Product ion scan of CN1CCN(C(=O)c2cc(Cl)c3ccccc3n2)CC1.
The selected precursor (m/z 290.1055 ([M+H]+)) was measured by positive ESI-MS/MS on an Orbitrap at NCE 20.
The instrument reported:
180.0206[20] 233.0473[999](C12H10ClN2O+) 247.0630[320](C13H12ClN2O+) 272.0947[218](C15H15ClN3+) 290.1055[495](C15H17ClN3O+)
